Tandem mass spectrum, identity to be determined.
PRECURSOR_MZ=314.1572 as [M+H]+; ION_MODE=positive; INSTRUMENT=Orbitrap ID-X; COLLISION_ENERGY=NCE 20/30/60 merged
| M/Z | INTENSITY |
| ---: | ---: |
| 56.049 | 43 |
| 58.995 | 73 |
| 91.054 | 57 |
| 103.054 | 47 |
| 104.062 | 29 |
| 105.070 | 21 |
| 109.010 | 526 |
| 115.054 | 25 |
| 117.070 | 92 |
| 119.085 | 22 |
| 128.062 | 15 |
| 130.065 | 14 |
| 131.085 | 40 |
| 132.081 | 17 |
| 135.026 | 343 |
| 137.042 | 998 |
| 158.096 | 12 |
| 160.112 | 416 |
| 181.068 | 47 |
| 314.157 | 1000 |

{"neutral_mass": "313.1500", "precursor_ion": "C19H24NOS+", "fragments": "160.112 C11H14N+, 137.042 C8H9S+, 135.026 C8H7S+, 117.070 C9H9+, 109.010 C6H5S+", "diagnostic_ions": "91.054 = benzyl/tropylium", "formula": "C19H23NOS", "rdbe": "9", "groups": "tertiary amine, thioether, benzene ring", "name": "2-(3,4-dihydro-2(1H)-isoquinolinyl)ethyl 2-(phenylsulfanyl)ethyl ether", "smiles": "c1ccc(SCCOCCN2CCc3ccccc3C2)cc1"}
